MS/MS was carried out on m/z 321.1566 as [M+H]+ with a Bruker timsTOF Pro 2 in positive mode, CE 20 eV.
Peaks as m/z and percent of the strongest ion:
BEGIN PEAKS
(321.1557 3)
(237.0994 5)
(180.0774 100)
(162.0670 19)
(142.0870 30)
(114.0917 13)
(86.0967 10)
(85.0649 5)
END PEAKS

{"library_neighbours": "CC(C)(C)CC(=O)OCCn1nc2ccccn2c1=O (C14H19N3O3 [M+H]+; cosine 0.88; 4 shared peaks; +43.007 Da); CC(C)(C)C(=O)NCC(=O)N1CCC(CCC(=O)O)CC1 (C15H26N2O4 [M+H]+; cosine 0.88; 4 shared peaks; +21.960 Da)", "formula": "C15H20N4O4", "smiles": "CCC(C)C(=O)NCC(=O)OCCn1nc2ccccn2c1=O"}
